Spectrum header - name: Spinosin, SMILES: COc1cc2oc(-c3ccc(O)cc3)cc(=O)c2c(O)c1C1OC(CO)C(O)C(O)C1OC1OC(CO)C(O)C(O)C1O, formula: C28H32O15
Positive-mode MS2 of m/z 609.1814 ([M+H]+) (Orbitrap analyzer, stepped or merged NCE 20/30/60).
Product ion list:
High (30-100%) | 297.0765 [C17H13O5+],327.0867 [C18H15O6+]
Mid (5-30%) | 69.0333 [C4H5O+],85.0282 [C4H5O2+],145.0284 [C9H5O2+],181.0498,209.0446,267.0660 [C16H11O4+],281.0822 [C17H13O4+],284.0694 [C16H12O5+],308.0688 [C18H12O5+],309.0767 [C18H13O5+],323.0925 [C19H15O5+],351.0867 [C20H15O6+],381.0972 [C21H17O7+],429.1182 [C22H21O9+]
